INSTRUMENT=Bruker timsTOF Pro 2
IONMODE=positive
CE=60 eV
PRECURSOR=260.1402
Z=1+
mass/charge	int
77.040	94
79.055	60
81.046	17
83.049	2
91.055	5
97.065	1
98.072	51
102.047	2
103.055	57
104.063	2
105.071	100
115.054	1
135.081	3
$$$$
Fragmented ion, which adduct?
[M+H]+
Suggest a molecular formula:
C14H17N3O2
Which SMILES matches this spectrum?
COc1ccc(C)cc1CC(=O)Nc1cc(C)n[nH]1
Which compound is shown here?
2-(2-methoxy-5-methylphenyl)-N-(3-methyl-1H-pyrazol-5-yl)acetamide
